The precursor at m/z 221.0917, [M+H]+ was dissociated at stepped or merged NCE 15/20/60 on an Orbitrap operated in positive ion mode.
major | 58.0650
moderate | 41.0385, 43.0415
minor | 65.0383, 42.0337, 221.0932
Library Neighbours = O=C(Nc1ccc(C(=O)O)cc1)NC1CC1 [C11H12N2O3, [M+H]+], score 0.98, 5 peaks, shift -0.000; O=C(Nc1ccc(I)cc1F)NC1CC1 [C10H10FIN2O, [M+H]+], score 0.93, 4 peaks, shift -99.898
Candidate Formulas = C9H14F2N2S (-0.7 ppm), C11H12N2O3 (-1.7 ppm), C6H13ClN6O (+2.2 ppm), C6H12F4N2O2 (+4.2 ppm)
Formula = C11H12N2O3
Smiles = OC(=O)c1cccc(NC(=O)NC2CC2)c1
